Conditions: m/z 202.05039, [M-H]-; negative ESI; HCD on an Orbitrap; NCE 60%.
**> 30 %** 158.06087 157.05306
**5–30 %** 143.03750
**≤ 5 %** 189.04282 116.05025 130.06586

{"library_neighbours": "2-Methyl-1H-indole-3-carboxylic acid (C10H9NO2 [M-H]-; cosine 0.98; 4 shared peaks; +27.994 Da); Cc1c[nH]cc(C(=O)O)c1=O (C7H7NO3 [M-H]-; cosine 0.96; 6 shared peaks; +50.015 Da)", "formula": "C11H9NO3", "smiles": "Cc1cccc2c(=O)c(C(=O)O)c[nH]c12"}
